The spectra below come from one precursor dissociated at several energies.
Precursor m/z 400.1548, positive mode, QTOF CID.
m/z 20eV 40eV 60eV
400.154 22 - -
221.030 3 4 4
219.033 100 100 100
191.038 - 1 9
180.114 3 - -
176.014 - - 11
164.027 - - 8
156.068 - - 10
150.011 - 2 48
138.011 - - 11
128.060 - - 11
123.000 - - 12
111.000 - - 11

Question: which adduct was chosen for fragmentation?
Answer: [M+H]+
Question: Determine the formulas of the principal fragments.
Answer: 219.033 C11H8ClN2O+, 111.000 C6H4Cl+
Question: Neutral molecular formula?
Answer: C20H22ClN5O2
Question: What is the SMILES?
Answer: Cc1cc(CN2CCN(C(=O)c3cn(-c4ccc(Cl)cc4)nc3C)CC2)no1
